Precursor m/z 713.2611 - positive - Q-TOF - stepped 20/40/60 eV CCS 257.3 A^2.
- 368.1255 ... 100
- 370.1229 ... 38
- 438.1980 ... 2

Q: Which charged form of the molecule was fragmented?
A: [2M+Na]+
Q: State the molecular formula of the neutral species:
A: C17H20ClN5O
